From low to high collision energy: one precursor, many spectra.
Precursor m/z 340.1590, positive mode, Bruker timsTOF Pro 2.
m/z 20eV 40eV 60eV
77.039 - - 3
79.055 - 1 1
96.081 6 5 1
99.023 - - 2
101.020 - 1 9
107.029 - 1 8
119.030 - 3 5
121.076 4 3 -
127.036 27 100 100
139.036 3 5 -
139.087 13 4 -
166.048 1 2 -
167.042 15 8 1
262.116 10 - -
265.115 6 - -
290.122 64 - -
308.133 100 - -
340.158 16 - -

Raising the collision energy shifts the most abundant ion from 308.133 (C14H16F2N5O+) to 127.036 (C7H5F2+).
Q: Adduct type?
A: [M+H]+
Q: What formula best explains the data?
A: C15H19F2N5O2
Q: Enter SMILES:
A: COC1(CO)CCN(c2nnnn2Cc2cc(F)ccc2F)CC1
